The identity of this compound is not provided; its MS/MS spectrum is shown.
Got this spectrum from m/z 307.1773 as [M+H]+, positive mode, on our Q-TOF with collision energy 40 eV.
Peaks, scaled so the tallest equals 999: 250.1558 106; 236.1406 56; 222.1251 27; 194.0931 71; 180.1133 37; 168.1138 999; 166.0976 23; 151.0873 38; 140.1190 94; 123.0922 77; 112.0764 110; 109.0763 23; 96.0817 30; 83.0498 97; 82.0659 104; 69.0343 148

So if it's [M+H]+, the molecule itself is 307.1773 - 1.0073 = 306.1700 Da.
Accurate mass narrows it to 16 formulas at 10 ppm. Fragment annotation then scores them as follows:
C12H23FN4O4 -1.0 ppm, 82%
C15H22N4O3 +2.7 ppm, 100%
C10H23ClN8O +5.5 ppm, 95%
C9H23N8O2P +6.1 ppm, 97%
C10H20F2N8O -9.1 ppm, 87%
The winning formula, C15H22N4O3, shows a +2.7 ppm deviation and RDBE 7.
Formulas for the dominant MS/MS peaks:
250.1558 C13H20N3O2+, loss of C2H3NO
168.1138 C8H14N3O+, loss of C7H9NO2
140.1190 C7H14N3+, loss of C8H9NO3
112.0764 C6H10NO+, loss of C9H13N3O2
83.0498 C5H7O+, loss of C10H16N4O2
82.0659 C5H8N+, loss of C10H15N3O3
69.0343 C4H5O+, loss of C11H18N4O2
Bond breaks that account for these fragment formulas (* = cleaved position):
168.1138 *N1CCC(Cc2ncon2)CC1
112.0764 *C1CNC(=O)CC1C
82.0659 *C1CCN(*)CC1
69.0343 *C(=O)CC(*)C
Name: 4-methyl-5-{4-[(1,2,4-oxadiazol-3-yl)methyl]piperidine-1-carbonyl}piperidin-2-one; Formula: C15H22N4O3; SMILES: CC1CC(=O)NCC1C(=O)N1CCC(Cc2ncon2)CC1
